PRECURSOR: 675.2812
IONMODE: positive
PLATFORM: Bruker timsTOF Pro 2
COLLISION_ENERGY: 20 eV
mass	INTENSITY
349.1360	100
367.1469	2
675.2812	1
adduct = [2M+Na]+
formula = C16H23FN2O2S
